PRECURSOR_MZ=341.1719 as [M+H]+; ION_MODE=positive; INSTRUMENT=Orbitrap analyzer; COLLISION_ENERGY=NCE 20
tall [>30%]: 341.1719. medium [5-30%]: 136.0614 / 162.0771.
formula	C17H20N6O2
smiles	COc1c(C)ccc(NC(=O)C(C)n2cnc3c(N)ncnc32)c1C
